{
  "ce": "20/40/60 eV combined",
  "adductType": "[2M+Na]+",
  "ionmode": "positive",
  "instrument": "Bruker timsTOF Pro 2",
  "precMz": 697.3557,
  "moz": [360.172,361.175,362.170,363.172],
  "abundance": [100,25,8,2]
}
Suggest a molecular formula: C17H27N3O2S
